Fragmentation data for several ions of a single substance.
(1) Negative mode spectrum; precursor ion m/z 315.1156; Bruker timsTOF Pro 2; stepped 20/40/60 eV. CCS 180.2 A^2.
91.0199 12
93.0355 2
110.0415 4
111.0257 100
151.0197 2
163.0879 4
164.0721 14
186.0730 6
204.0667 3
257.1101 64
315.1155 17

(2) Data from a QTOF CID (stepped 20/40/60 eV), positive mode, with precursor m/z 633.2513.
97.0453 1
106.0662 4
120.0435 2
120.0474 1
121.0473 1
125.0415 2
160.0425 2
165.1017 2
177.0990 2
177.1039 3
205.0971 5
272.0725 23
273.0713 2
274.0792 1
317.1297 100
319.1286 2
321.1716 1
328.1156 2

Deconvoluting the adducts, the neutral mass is 316.1229 from 315.1156 as [M-H]-; 316.1220 from 633.2513 as [2M+H]+.
formula: C17H17FN2O3
fragments: from the [M-H]- precursor, 257.1101 C15H14FN2O-, 164.0721 C9H10NO2-, 163.0879 C9H11N2O-, 111.0257 C6H4FO-
smiles: CCNC(=O)c1cccc(NC(=O)COc2cccc(F)c2)c1
name: N-ethyl-3-[2-(3-fluorophenoxy)acetamido]benzamide
